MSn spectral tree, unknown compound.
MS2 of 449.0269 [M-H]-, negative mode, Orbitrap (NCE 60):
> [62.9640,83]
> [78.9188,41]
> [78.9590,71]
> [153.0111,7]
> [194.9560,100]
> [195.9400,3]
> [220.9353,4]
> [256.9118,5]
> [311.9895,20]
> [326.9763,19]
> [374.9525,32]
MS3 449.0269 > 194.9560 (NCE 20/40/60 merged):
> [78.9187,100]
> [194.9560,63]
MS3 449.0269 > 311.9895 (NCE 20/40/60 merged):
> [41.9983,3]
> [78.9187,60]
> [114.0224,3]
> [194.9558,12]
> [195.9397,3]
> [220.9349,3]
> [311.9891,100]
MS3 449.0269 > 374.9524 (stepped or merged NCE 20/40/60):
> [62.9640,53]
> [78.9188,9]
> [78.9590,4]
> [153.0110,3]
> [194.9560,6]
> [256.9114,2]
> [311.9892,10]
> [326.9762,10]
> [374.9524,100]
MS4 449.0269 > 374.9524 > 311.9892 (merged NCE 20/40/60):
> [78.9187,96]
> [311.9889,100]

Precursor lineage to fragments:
C19H19BrN2O4P- -(C12H15O4P)-> C7H4BrN2-
C19H19BrN2O4P- -(C4H10O)-> C15H9BrN2O3P- -(O2P)-> C15H9BrN2O-
So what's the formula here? C19H20BrN2O4P. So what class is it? Benzene and substituted derivatives / Anilides. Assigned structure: CCOP(=O)(Cc1ccc(C(=O)Nc2ccc(Br)cc2C#N)cc1)OCC. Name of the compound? Ibrolipim.
